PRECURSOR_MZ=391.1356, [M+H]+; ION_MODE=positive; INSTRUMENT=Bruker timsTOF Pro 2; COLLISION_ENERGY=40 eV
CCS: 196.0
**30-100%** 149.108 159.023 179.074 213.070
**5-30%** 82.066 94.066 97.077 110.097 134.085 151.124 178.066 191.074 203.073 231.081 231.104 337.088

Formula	C17H19FN6O2S
Groups	aniline nitrogen; sulfonamide; benzene ring; imidazole; aryl fluoride
Smiles	C1CC1Cn1cc(S(=O)(=O)Nc2ncn(-c3ccc(F)cc3)n2)nc1CC
Name	1-(cyclopropylmethyl)-2-ethyl-N-[1-(4-fluorophenyl)-1H-1,2,4-triazol-3-yl]-1H-imidazole-4-sulfonamide
